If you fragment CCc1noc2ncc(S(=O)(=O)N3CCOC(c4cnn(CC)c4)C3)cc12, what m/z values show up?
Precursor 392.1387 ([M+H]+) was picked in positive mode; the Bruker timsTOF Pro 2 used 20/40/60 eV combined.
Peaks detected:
STRONG [30-100%]:
181.1217; 392.1392 [C17H22N5O4S+]
MEDIUM [5-30%]:
97.0769 [C5H9N2+]; 123.0926 [C7H11N2+]; 125.0719 [C6H9N2O+]; 150.1033 [C8H12N3+]; 364.1088 [C15H18N5O4S+]
WEAK [0-5%]:
84.0455 [C4H6NO+]; 109.0770 [C6H9N2+]; 139.0873 [C7H11N2O+]; 178.0982 [C9H12N3O+]; 180.1143 [C9H14N3O+]
CCS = 197.9
